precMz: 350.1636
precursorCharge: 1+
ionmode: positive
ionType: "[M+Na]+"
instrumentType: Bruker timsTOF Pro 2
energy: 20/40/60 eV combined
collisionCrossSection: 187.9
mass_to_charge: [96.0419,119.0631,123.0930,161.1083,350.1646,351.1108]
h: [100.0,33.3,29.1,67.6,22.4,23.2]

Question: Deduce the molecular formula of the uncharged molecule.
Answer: C19H22FN3O
Question: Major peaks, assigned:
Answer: 96.0419 C3H7NNaO+
Question: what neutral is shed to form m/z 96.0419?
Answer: C16H15FN2
Question: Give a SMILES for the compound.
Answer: CN(C)c1ccc(C(=O)N2CCC(Cc3ccc(F)cc3)C2)cn1
